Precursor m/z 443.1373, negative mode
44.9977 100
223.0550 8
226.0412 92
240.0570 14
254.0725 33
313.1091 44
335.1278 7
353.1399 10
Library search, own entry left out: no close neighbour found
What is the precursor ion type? [M+HCOO]-
Molecular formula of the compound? C20H19FN4O4
Annotated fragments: 44.9977 CHO2-
Write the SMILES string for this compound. N#Cc1c(N2CC3NCCOC3C2)c(F)cc2c(=O)c(C(=O)O)cn(C3CC3)c12
Substance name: Finafloxacin
MS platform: Orbitrap ID-X
Which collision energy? 60% (normalized)
